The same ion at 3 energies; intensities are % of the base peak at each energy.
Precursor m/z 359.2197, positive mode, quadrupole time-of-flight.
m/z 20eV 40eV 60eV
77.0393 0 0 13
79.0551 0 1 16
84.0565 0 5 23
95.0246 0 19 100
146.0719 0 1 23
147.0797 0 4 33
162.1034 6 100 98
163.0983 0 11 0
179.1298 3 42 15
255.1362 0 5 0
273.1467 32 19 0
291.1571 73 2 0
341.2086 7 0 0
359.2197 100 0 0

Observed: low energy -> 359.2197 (C18H27N6O2+) base peak; high energy -> 95.0246 (C4H3N2O+) base peak.
adduct: [M+H]+
fragments: 291.1571 C13H19N6O2+; 273.1467 C13H17N6O+; 179.1298 C9H15N4+; 163.0983 C8H11N4+; 162.1034 C9H12N3+; 146.0719 C8H8N3+; 95.0246 C4H3N2O+; 84.0565 C3H6N3+
formula: C18H26N6O2
smiles: c1cnn(C2CCCC2)c1C(=O)NCC1CC(c2nncn2C)CC1O
